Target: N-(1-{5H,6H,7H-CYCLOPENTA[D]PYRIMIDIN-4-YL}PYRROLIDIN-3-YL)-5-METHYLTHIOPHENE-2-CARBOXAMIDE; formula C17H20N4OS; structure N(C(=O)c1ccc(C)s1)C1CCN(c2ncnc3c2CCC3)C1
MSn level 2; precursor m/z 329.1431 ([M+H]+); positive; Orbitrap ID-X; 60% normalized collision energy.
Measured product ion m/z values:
strong (>30%): 125.0056 188.1185
medium (5-30%): 121.0761 136.0870 148.0871 161.1075 171.0919
weak (<5%): 111.0263 138.0374 144.0809 160.0870 166.0324 231.1247 329.1436
